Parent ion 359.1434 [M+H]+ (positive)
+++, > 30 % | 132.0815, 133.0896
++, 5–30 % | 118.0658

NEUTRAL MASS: 358.1351
CANDIDATE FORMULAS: C14H25F3N2OS2 (+0.2 ppm), C19H22N2O3S (+2.8 ppm), C11H18N8O6 (+3.3 ppm), C9H20F6N6S (-3.7 ppm), C10H21F2N6O4P (+8.7 ppm); 88 CHNOPSFCl formulas within 10 ppm
FORMULA: C19H22N2O3S
FRAGMENTS: 133.0896 C9H11N+, 132.0815 C9H10N+, 118.0658 C8H8N+
SMILES: CC(C)C(=O)Nc1ccc(S(=O)(=O)N2CCCc3ccccc32)cc1
INSTRUMENT: Bruker timsTOF Pro 2
COLLISION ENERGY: stepped 20/40/60 eV
CCS: 266.2
